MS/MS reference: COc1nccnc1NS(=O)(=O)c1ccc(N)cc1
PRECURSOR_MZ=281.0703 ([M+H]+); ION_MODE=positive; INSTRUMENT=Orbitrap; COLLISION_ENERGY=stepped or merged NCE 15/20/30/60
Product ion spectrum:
<pre>
(281.0703 635) C11H13N4O3S+
(215.0928 27)
(156.0113 999) C6H6NO2S+
(126.0662 64) C5H8N3O+
(110.0603 95)
(108.0445 376)
(96.0559 22) C4H6N3+
(92.0496 523) C6H6N+
(80.0496 66)
(65.0386 284)
</pre>
